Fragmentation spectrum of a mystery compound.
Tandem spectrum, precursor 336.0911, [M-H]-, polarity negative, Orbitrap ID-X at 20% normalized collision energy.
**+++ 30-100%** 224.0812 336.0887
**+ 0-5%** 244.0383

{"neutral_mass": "337.0982", "formula": "C19H16ClN3O", "rdbe": "13", "groups": "amide, aniline nitrogen, benzene ring, pyridine, aryl chloride", "smiles": "Clc1ccccc1C(=O)Nc1cccc(NCc2ccncc2)c1"}
